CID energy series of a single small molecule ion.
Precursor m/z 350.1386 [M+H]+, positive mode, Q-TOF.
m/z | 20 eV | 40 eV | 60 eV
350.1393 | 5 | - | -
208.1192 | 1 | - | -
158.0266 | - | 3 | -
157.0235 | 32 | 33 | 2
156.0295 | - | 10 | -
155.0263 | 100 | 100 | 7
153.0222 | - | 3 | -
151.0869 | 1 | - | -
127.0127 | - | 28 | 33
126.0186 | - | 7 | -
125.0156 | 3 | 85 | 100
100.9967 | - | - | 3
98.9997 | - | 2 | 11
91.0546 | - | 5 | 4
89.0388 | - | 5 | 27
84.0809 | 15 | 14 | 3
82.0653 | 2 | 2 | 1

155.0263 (C8H8ClO+) is most intense at low collision energy but is overtaken by 125.0156 (C7H6Cl+) at high collision energy.
{"fragments": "155.0263 C8H8ClO+, 125.0156 C7H6Cl+, 98.9997 C5H4Cl+, 89.0388 C7H5+, 84.0809 C5H10N+", "formula": "C16H20ClN5O2", "smiles": "COc1cc(Cl)ccc1CNC(=O)c1cn(C2CCNCC2)nn1"}
